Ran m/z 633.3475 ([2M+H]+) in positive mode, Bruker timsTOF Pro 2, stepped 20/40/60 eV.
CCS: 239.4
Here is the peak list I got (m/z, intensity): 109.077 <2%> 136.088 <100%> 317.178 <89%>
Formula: C17H21FN4O
Smiles: CCN(Cc1cccc(F)c1)C(=O)C1NCCc2c1cnn2C
